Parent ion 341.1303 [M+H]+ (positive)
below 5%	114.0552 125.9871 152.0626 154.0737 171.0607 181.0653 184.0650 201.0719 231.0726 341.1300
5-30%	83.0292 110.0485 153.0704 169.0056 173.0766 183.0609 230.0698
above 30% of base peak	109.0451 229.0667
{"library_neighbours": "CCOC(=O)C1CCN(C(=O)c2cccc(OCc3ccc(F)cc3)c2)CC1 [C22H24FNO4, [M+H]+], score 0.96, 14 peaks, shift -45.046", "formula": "C19H17FN2O3", "precursor_ion": "C19H18FN2O3+", "fragments": "229.0667 C14H10FO2+, 201.0719 C13H10FO+, 183.0609 C13H8F+, 173.0766 C12H10F+, 153.0704 C12H9+, 152.0626 C12H8+, 109.0451 C7H6F+", "smiles": "n1oc(C)c(NC(=O)c2cccc(OCc3ccc(F)cc3)c2)c1C", "instrument": "Bruker timsTOF Pro 2", "collision_energy": "stepped 20/40/60 eV", "ccs": "185.9"}
